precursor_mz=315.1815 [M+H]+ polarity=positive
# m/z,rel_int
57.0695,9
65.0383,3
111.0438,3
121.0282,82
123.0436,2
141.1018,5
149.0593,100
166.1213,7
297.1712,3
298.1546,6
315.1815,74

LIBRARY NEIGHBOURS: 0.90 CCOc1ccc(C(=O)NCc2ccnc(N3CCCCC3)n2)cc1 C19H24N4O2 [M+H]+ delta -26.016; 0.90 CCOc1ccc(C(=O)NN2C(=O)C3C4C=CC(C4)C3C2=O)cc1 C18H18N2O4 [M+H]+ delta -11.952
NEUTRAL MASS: 314.1743
CANDIDATE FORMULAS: C17H22N4O2 (-0.2 ppm), C13H27FO7 (+0.5 ppm), C8H24FN8O2P (-0.5 ppm), C14H26ClF3N2 (+1.8 ppm); 16 CHNOPSFCl formulas within 5 ppm
FORMULA: C17H22N4O2
FRAGMENTS: 298.1546 C17H20N3O2+; 166.1213 C8H14N4+; 149.0593 C9H9O2+; 121.0282 C7H5O2+
SMILES: c1cc(C(=O)NCc2cc(C)nc(N(C)C)n2)ccc1OCC
INSTRUMENT: Orbitrap ID-X
COLLISION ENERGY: stepped or merged NCE 20/30/60
